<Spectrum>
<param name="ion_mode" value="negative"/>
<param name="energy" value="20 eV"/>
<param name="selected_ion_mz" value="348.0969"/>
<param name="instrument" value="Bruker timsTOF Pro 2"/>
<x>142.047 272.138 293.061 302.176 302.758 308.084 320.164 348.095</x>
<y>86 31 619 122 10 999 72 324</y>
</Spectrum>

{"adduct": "[M-H]-", "formula": "C17H14F3N3O2", "smiles": "COc1ccc(C(NC(=O)c2ccc3nccn3c2)C(F)(F)F)cc1"}
